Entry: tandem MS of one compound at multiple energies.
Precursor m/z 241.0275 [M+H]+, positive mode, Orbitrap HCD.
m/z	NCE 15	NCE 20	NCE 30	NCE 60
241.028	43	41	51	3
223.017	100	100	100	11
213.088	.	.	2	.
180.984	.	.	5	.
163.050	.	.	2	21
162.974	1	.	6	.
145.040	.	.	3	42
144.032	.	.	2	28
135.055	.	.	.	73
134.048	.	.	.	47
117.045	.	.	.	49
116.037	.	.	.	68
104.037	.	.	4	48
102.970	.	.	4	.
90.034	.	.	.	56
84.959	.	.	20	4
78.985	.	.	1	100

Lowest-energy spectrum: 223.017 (C9H7N2O3S+) on top. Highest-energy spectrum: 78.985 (CH3O2S+) on top.
Assign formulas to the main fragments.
223.017 C9H7N2O3S+, 163.050 C8H7N2O2+, 145.040 C8H5N2O+, 144.032 C8H4N2O+, 135.055 C7H7N2O+, 134.048 C7H6N2O+, 117.045 C7H5N2+, 116.037 C7H4N2+
Formula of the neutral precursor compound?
C9H8N2O4S
Tentative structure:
O=C(O)c1nc(S(C)(=O)=O)n2ccccc12
